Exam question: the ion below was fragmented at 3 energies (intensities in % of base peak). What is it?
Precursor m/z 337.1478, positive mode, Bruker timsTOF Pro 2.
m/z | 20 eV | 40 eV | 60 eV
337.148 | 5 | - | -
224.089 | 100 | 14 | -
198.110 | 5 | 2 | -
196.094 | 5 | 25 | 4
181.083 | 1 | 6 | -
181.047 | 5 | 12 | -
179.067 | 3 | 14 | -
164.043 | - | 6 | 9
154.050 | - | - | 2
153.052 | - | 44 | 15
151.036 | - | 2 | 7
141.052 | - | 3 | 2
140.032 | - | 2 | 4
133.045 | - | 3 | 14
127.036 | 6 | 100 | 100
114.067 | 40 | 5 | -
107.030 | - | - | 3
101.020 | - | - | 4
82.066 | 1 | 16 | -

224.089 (C12H12F2NO+) dominates at low energy and 127.036 (C7H5F2+) at high energy.
{"adduct": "[M+H]+", "formula": "C16H18F2N4O2", "smiles": "Cc1nc(CNC(=O)N2CCCCC2c2ccc(F)cc2F)no1"}
